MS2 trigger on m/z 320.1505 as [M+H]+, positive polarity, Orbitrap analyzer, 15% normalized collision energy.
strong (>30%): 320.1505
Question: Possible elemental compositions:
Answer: C18H17N5O (-0.3 ppm), C14H22FNO6 (+0.3 ppm), C12H22ClF4N3 (-1.9 ppm), C17H21NO5 (+3.9 ppm); 18 CHNOPSFCl formulas within 5 ppm
Question: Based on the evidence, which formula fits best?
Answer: C18H17N5O
